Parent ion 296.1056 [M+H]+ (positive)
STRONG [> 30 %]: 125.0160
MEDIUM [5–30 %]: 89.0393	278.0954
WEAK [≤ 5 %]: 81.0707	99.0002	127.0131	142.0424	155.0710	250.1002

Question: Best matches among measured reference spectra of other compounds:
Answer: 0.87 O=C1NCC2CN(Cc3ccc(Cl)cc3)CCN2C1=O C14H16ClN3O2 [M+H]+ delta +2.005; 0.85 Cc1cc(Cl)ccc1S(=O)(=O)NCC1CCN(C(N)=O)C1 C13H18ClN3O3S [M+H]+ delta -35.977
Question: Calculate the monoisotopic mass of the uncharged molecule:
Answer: 295.0975
Question: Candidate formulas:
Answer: C15H18ClNO3 (+2.7 ppm), C12H22ClNO3S (-8.7 ppm), C9H16F2N5O2P (-9.0 ppm); 36 CHNOPSFCl formulas within 10 ppm
Question: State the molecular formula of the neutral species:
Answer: C15H18ClNO3
Question: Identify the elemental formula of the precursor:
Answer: C15H19ClNO3+
Question: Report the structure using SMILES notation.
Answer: O=C(O)C1CCCC(C(=O)NCc2ccccc2Cl)C1
Question: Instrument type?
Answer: Bruker timsTOF Pro 2
Question: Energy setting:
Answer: 20/40/60 eV combined
Question: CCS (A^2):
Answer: 167.0
